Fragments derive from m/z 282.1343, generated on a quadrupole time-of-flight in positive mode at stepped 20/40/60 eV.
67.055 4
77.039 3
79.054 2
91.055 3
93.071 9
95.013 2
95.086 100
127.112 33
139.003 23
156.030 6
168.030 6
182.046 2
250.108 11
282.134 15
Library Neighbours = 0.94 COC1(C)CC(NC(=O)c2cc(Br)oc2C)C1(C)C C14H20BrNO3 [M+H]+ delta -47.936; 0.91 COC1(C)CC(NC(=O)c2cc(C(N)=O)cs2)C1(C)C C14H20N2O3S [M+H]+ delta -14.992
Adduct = [M+H]+
Candidate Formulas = C14H19NO5 (+2.5 ppm), C12H21F2NO2S (+3.3 ppm), C9H20ClN5O3 (+5.5 ppm), C13H20N3O2P (-8.1 ppm); 16 CHNOPSFCl formulas within 10 ppm
Formula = C14H19NO5
Neutral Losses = CH4O (methanol) to 250.108
Groups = carboxylic acid; amide; methoxy; furan
Smiles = COC1(C)CC(NC(=O)c2ccc(C(=O)O)o2)C1(C)C
